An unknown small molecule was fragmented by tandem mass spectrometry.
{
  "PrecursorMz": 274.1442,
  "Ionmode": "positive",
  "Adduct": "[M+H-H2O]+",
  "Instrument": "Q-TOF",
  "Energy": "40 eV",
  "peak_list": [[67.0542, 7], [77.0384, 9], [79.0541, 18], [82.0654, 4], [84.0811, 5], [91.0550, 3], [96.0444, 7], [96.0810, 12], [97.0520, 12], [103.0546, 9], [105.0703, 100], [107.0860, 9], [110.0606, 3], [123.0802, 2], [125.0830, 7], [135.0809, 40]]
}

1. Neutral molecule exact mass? 291.1471
2. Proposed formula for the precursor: C16H20NO3+
3. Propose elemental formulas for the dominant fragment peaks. 135.0809 C9H11O+, 105.0703 C8H9+, 97.0520 C5H7NO+, 96.0810 C6H10N+, 79.0541 C6H7+
4. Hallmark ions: 77.0384 = phenyl
5. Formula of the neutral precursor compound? C16H21NO4
6. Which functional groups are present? carboxylic acid, amide, benzene ring
7. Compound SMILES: Cc1ccc(C)c(OCC(=O)NCC2(C(=O)O)CCC2)c1
